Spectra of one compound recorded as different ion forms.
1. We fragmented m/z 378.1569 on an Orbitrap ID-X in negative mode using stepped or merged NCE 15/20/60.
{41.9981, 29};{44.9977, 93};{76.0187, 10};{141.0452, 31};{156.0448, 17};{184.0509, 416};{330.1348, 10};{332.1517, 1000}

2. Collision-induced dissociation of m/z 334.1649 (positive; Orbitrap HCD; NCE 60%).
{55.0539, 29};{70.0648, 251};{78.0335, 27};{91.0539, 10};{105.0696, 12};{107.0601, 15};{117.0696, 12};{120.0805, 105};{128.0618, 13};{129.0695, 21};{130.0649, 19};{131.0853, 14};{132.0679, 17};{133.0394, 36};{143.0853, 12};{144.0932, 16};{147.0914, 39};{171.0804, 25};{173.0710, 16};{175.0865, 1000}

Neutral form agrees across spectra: 333.1587 from 378.1569 as [M+HCOO]-, 333.1576 from 334.1649 as [M+H]+.
FORMULA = C19H19N5O
FRAGMENTS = from the [M+HCOO]- precursor, 332.1517 C19H18N5O-; 184.0509 C10H6N3O-; 141.0452 C9H5N2-
SMILES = O=C(Nc1cccc(-c2ccn[nH]2)c1)c1ccc(N2CCCC2)nc1
